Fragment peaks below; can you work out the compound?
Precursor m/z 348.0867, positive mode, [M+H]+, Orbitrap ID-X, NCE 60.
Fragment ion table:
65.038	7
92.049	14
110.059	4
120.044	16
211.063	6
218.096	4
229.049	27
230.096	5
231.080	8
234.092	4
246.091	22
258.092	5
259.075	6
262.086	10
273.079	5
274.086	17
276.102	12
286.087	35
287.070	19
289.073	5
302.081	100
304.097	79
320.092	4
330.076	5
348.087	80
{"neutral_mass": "347.0794", "formula": "C20H13NO5", "class": "Organoheterocyclic compounds > Benzopyrans > 1-benzopyrans", "groups": "lactone; phenol; aniline nitrogen; benzene ring", "smiles": "Nc1ccc2c(c1)C1(OC2=O)c2ccc(O)cc2Oc2cc(O)ccc21", "name": "6-Aminofluorescein"}
